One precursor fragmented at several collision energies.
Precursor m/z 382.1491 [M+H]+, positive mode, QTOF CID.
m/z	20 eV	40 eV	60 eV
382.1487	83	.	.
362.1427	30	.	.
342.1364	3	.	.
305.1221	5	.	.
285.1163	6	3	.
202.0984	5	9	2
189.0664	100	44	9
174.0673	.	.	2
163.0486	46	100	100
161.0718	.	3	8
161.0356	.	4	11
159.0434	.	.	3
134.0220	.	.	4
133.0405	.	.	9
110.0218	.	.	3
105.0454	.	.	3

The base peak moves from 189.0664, C10H9N2O2+, at the lowest energy to 163.0486, C6H6F3N2+, at the highest.
1. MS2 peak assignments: 362.1427 C17H18F2N5O2+, 189.0664 C10H9N2O2+, 163.0486 C6H6F3N2+, 161.0356 C8H5N2O2+
2. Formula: C17H18F3N5O2
3. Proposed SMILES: CCn1c(=O)[nH]c2cc(C(=O)N(C)Cc3cn(C)nc3C(F)(F)F)ccc21
